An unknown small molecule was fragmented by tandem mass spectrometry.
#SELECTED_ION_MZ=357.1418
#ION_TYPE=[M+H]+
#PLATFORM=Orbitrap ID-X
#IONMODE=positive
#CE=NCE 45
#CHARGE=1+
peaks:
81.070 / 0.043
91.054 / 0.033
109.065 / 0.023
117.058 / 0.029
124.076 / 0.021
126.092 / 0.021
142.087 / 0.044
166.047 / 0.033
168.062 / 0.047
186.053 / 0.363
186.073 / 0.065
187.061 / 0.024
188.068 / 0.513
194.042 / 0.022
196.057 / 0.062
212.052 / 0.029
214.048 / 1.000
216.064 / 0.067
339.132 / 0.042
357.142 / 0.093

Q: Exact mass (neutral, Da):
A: 356.1348
Q: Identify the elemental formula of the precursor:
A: C17H20F3N2O3+
Q: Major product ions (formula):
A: 216.064 C10H9F3NO+, 214.048 C10H7F3NO+, 196.057 C10H8F2NO+, 188.068 C9H9F3N+, 186.053 C9H7F3N+, 168.062 C9H8F2N+, 142.087 C7H12NO2+, 81.070 C6H9+
Q: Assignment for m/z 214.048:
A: C10H7F3NO+
Q: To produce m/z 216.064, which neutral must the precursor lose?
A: C7H11NO2
Q: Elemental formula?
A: C17H19F3N2O3
Q: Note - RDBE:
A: 8
Q: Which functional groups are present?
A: carboxylic acid, amide, pyridine, piperidine, trifluoromethyl
Q: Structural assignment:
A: O=C(O)CC1CCCN(C(=O)c2cc(C3CC3)nc(C(F)(F)F)c2)C1
